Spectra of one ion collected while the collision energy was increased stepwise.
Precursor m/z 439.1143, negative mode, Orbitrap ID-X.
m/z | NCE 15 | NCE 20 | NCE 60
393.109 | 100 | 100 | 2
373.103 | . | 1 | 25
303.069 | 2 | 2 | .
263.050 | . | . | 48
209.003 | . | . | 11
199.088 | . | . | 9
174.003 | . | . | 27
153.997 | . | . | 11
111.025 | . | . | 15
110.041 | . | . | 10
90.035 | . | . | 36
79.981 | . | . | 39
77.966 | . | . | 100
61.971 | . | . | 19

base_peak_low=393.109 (C19H19F2N2O3S-); base_peak_high=77.966 (NO2S-)
Question: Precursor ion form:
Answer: [M+HCOO]-
Question: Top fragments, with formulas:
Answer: 393.109 C19H19F2N2O3S-; 373.103 C19H18FN2O3S-; 263.050 C12H11N2O3S-; 209.003 C8H5N2O3S-; 174.003 C6H5FNO2S-; 153.997 C6H4NO2S-; 90.035 C6H4N-; 79.981 H2NO2S-
Question: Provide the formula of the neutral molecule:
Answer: C19H20F2N2O3S
Question: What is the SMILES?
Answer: NS(=O)(=O)c1cc(C(=O)N2CCCCC2Cc2ccc(F)cc2)ccc1F
